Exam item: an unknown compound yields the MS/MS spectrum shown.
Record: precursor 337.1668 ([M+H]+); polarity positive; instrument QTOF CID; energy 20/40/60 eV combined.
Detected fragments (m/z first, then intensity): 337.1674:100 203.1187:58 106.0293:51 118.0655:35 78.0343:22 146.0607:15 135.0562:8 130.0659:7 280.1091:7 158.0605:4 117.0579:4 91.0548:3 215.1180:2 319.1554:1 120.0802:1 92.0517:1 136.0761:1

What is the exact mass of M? 336.1586. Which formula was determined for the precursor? C19H21N4O2+. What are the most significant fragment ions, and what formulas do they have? 203.1187 C12H15N2O+, 146.0607 C9H8NO+, 118.0655 C8H8N+, 106.0293 C6H4NO+, 78.0343 C5H4N+. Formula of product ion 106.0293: C6H4NO+. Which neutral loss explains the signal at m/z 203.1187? C7H6N2O. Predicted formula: C19H20N4O2. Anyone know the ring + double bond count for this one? 12. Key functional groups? amide; lactam; pyridine. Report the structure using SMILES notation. O=C(NCC1CC(=O)N(C2CC2)C1c1cccnc1)c1cccnc1.
